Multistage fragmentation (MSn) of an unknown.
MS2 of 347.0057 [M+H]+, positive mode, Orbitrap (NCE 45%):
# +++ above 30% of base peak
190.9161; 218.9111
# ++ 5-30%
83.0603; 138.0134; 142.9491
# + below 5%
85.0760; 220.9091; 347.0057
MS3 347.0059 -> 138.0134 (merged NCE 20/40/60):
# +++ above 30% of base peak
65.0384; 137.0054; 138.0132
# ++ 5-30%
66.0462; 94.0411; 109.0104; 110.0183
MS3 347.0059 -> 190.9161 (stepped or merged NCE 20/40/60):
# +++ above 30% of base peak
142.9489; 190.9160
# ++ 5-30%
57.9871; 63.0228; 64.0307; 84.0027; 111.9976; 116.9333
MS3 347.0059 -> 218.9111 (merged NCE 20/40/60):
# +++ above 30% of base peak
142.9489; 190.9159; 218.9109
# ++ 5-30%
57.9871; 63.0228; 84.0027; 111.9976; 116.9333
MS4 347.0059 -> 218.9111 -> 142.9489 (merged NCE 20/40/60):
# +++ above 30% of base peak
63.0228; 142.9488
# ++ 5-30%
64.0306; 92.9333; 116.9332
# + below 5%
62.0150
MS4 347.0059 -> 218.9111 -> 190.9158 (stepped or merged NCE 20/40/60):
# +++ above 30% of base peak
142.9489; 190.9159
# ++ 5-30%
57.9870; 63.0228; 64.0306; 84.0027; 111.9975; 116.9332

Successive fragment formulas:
C12H16BrN2O3S+ -(C5H10BrN2O2)-> C7H6OS+
C12H16BrN2O3S+ -(C7H12N2O2)-> C5H4BrOS+
C12H16BrN2O3S+ -(C6H12N2O)-> C6H4BrO2S+ -(CO2S)-> C5H4Br+
C12H16BrN2O3S+ -(C6H12N2O)-> C6H4BrO2S+ -(CO)-> C5H4BrOS+
formula: C12H15BrN2O3S
smiles: CCOc1ccc(Br)cc1S(=O)(=O)N1CCN=C1C
